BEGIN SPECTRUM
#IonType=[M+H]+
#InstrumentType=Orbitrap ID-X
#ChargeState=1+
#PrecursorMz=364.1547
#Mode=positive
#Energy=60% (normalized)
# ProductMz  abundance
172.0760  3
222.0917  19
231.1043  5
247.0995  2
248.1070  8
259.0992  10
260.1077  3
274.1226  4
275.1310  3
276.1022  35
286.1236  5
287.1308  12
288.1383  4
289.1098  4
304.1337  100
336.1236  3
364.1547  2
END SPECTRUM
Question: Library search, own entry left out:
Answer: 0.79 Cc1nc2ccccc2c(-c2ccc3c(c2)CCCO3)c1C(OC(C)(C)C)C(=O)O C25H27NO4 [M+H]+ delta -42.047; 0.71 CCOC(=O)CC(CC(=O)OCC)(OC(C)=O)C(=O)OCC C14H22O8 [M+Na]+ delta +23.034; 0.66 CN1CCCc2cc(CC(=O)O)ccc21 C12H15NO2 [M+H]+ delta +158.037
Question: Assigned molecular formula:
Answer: C22H21NO4
Question: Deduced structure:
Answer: COC(=O)C(O)c1c(C)nc2ccccc2c1-c1ccc2c(c1)CCCO2
